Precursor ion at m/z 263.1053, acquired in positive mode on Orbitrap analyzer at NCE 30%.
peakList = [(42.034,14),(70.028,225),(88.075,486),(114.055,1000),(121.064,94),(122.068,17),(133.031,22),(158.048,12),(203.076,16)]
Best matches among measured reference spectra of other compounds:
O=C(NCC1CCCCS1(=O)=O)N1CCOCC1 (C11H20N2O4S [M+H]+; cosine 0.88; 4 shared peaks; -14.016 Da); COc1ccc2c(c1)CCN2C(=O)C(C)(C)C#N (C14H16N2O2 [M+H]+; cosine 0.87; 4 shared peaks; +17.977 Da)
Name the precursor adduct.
[M+H]+
Calculate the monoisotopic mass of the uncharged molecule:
262.0987
From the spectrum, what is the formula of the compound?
C10H18N2O4S
Fragment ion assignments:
114.055 C5H8NO2+, 88.075 C4H10NO+, 70.028 C3H4NO+
Output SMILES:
O=C(NC1CCCS(=O)(=O)C1)N1CCOCC1
